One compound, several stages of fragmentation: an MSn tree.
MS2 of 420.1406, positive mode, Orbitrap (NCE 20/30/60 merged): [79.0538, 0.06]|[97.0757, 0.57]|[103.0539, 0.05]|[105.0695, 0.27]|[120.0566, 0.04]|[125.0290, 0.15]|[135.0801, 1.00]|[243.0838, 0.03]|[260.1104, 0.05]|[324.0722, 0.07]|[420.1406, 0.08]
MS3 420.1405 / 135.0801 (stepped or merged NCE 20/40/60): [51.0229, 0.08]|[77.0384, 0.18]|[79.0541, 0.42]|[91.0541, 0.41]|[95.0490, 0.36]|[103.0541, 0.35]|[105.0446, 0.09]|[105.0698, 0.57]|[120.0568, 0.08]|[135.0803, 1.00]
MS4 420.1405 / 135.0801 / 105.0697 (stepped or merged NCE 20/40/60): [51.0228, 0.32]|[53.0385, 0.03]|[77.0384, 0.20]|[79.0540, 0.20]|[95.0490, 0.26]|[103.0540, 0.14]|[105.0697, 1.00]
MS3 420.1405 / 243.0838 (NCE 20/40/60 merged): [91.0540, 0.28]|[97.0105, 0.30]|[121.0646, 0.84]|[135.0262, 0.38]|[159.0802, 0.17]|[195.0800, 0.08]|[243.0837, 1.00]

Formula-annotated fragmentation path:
C20H26N3O3S2+, minus C11H15N3O2S2 gives C9H11O+, minus CH2O gives C8H9+
Ion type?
[M+H]+
MolecularFormula:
C20H25N3O3S2
Structure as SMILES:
COc1ccc(CCS(=O)(=O)NCC(c2ccsc2)n2nc(C)cc2C)cc1
